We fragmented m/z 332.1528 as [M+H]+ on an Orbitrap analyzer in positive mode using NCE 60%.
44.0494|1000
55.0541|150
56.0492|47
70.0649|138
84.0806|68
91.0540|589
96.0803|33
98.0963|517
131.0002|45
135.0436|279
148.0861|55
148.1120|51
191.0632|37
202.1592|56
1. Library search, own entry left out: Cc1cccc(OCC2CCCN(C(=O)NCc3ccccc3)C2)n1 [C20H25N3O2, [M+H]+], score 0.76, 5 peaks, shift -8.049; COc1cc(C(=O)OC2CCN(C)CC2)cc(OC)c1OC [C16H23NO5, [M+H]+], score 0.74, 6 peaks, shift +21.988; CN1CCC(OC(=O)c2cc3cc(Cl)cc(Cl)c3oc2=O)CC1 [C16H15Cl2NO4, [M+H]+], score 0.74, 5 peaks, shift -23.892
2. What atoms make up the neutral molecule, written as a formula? C18H22ClN3O
3. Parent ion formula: C18H23ClN3O+
4. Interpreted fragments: 202.1592 C14H20N+; 148.0861 C8H10N3+; 98.0963 C6H12N+; 91.0540 C7H7+; 84.0806 C5H10N+; 70.0649 C4H8N+; 55.0541 C4H7+; 44.0494 C2H6N+
5. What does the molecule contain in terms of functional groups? tertiary amine; benzene ring; piperidine; pyrimidine; aryl chloride
6. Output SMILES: Clc1cnc(OC2CCN(CCCc3ccccc3)CC2)nc1
